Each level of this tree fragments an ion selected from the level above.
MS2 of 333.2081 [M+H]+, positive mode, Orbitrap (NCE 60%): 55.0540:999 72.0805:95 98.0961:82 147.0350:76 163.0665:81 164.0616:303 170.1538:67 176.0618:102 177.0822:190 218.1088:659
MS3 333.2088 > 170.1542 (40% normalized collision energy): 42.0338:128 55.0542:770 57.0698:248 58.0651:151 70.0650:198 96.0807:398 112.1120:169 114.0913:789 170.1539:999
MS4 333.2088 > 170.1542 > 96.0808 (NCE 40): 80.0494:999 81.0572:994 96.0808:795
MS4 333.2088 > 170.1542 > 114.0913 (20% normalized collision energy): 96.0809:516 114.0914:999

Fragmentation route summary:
C18H26FN4O+ -(C8H6FN3)-> C10H20NO+ -(C4H10O)-> C6H10N+
C18H26FN4O+ -(C8H6FN3)-> C10H20NO+ -(C4H8)-> C6H12NO+
1. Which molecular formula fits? C18H25FN4O
2. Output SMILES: CC1CN(C(C)(C)CNc2ncnc3ccc(F)cc23)CC(C)O1
